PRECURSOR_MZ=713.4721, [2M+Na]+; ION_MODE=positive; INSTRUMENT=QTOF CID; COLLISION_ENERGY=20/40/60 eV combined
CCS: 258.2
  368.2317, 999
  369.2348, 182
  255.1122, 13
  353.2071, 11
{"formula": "C20H31N3O2", "fragments": "368.2317 C20H31N3NaO2+", "smiles": "CCC1CC(C)CN1C(=O)NCC1CCN(c2ccccc2OC)C1"}
